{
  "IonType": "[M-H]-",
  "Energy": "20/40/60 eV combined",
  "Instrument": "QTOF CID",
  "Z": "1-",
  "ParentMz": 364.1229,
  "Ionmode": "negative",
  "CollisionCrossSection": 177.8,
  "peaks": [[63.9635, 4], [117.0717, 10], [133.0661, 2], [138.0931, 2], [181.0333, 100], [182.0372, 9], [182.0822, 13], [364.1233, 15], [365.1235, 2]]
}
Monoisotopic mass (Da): 365.1297
Annotated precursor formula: C18H22NO5S-
What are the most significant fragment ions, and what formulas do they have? 182.0822 C9H12NO3-; 181.0333 C9H9O2S-; 117.0717 C9H9-; 63.9635 O2S-
m/z 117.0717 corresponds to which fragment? C9H9-
The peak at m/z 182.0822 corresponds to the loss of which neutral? C9H10O2S
Proposed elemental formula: C18H23NO5S
What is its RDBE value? 8
Substructure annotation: carboxylic acid; amide; sulfone; benzene ring; pyrrolidine
Top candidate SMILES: CC1(C(=O)O)CCN(C(=O)CCS(=O)(=O)c2ccc3c(c2)CCC3)C1
